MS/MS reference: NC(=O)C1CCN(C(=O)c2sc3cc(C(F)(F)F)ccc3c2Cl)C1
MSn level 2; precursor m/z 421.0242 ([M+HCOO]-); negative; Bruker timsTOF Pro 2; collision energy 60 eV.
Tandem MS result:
139.0510 / 8 C6H7N2O2-
200.9981 / 4
234.9601 / 100 C9H3ClF3S-
Collision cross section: 189.7
